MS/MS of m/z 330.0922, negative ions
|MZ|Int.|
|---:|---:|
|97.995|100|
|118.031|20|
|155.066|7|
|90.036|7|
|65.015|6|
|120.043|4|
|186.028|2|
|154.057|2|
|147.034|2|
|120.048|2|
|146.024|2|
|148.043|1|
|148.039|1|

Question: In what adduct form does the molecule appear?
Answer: [M-H]-
Question: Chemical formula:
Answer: C16H17N3O3S
Question: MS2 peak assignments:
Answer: 155.066 C7H11N2S-, 118.031 C7H4NO-, 97.995 C3H2N2S-
Question: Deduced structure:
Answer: CC(C)(C)c1csc(NC(=O)c2cccc3c2OCC(=O)N3)n1
Question: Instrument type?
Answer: Bruker timsTOF Pro 2
Question: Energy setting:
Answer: 60 eV
Question: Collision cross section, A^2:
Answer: 184.4
